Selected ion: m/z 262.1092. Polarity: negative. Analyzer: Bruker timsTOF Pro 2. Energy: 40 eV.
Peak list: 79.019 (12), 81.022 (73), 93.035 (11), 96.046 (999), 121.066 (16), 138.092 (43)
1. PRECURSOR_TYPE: [M-H]-
2. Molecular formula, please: C14H17NO4
3. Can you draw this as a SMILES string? O=C(CC1=CCCCC1)NCc1ccc(C(=O)O)o1
